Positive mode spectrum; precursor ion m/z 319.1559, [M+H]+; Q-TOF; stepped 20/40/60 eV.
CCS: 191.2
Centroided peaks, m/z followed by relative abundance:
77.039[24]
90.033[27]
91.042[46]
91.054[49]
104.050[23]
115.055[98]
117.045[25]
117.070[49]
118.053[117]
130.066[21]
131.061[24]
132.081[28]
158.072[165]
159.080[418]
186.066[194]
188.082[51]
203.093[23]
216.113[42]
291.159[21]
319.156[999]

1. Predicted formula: C19H18N4O
2. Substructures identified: amide; benzene ring
3. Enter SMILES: Cc1nnc(-c2ccc(C(=O)NC3(c4ccccc4)CC3)cc2)[nH]1
4. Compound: 4-(5-methyl-4H-1,2,4-triazol-3-yl)-N-(1-phenylcyclopropyl)benzamide
